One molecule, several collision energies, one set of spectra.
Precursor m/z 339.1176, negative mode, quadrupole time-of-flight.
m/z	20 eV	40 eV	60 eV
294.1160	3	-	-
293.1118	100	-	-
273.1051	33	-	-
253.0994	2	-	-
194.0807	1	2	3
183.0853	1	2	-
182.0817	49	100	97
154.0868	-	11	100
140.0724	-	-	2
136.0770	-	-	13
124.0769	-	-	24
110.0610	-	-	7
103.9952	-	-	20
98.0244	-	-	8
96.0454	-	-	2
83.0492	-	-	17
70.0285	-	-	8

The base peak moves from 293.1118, C12H16F3N2O3-, at the lowest energy to 154.0868, C8H12NO2-, at the highest.
Q: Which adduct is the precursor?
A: [M+HCOO]-
Q: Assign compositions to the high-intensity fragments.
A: 293.1118 C12H16F3N2O3-, 273.1051 C12H15F2N2O3-, 182.0817 C9H12NO3-, 154.0868 C8H12NO2-, 136.0770 C8H10NO-, 124.0769 C7H10NO-, 103.9952 C3F2NO-, 83.0492 C5H7O-
Q: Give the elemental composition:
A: C12H17F3N2O3
Q: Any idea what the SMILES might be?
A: C1CCOCC1NC(=O)C1CC(=O)N(CC(F)(F)F)C1
